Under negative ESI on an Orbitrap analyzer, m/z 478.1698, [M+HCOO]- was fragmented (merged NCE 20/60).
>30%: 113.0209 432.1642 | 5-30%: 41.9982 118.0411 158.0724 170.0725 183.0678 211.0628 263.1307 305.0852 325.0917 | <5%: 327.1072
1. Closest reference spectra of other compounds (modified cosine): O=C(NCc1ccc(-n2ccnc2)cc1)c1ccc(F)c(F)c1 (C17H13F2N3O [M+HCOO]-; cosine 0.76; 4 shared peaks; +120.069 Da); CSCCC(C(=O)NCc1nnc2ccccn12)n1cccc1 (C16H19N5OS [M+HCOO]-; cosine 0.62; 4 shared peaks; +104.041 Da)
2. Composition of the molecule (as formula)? C24H21F2N5O
3. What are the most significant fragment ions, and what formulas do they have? 432.1642 C24H20F2N5O-; 118.0411 C6H4N3-; 113.0209 C6H3F2-
4. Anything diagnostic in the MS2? 41.9982 = cyanate
5. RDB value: 16
6. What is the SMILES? N1c2cccnc2N=C(NCc2ccccc2)C12CCN(C(=O)c1cc(F)ccc1F)C2
